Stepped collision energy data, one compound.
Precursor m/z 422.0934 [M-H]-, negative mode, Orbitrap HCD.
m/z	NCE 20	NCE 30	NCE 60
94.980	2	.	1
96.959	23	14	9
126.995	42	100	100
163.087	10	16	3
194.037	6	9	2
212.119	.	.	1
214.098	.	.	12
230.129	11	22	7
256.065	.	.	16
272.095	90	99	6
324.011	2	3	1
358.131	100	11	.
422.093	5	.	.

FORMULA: C19H22ClN3O4S
SMILES: Cc1cc2c(cc1NC(=O)C(C)(C)Oc1ccc(Cl)cc1)N(C)S(=O)(=O)N2C
